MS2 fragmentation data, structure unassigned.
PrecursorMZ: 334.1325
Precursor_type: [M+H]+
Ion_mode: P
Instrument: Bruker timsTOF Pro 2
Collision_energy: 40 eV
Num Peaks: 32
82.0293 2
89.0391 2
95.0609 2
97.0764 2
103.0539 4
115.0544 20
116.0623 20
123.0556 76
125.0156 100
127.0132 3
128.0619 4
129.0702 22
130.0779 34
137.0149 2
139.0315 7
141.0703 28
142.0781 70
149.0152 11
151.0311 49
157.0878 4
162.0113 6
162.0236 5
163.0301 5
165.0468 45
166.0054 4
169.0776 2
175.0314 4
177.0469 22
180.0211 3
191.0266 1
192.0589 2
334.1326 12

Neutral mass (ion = [M+H]+): 334.1325 - 1.0073 = 333.1252 Da.
Elemental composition C17H20ClN3O2 (+2.5 ppm, RDBE 9), picked from 59 formulas within 10 ppm.
Key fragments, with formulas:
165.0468 C10H10Cl+, loss of C7H11N3O2
151.0311 C9H8Cl+, loss of C8H13N3O2
142.0781 C11H10+, loss of C6H11ClN3O2
141.0703 C11H9+, loss of C6H12ClN3O2
130.0779 C10H10+, loss of C7H11ClN3O2
125.0156 C7H6Cl+, loss of C10H15N3O2; chlorobenzyl
123.0556 C6H7N2O+, loss of C11H14ClNO
Substructure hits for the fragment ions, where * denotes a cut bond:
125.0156 *C(*)c1ccc(Cl)cc1
123.0556 *C(=O)c1c(C)cnn1C
So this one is [(3S,4R)-4-(4-chlorophenyl)-1-(1,4-dimethyl-1H-pyrazole-5-carbonyl)pyrrolidin-3-yl]methanol, C17H20ClN3O2, with SMILES Cc1cnn(C)c1C(=O)N1CC(CO)C(c2ccc(Cl)cc2)C1.
